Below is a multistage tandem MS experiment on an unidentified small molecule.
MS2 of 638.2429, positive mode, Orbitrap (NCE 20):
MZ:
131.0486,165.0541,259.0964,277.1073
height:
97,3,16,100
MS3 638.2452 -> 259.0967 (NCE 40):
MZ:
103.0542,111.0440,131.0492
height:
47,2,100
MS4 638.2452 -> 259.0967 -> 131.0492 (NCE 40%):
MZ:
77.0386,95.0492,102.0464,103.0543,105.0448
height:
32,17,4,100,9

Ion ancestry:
C30H40NO14+ -(C15H25NO10)-> C15H15O4+ -(C6H8O3)-> C9H7O+
Question: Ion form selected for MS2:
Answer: [M+NH4]+
Question: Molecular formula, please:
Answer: C30H36O14
Question: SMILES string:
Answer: CC1=CC(=O)C2(OC3OC(C)C(O)C(O)C3OC(=O)C=Cc3ccccc3)C=COC(OC3OC(CO)C(O)C(O)C3O)C12
